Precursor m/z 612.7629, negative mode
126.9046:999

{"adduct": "[M-H]-", "formula": "C11H9I3N2O4", "diagnostic_ions": "126.9046 = iodide", "groups": "carboxylic acid; amide; benzene ring", "name": "iotalamic acid", "smiles": "CNC(=O)c1c(I)c(NC(C)=O)c(I)c(C(=O)O)c1I", "instrument": "Orbitrap ID-X, MSn scans merged into one pseudo-MS2", "collision_energy": "merged NCE 20/30/40/60"}
